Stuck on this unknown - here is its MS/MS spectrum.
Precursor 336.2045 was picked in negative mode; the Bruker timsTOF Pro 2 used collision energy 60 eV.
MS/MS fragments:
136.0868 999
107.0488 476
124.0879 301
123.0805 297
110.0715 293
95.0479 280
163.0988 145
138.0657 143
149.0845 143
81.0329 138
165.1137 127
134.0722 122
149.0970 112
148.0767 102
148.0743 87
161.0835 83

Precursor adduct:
[M-H]-
Anyone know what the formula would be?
C16H27N5O3
What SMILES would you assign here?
CCCc1n[nH]c(C2CN(CC(=O)NCC3CCOC3)CCO2)n1
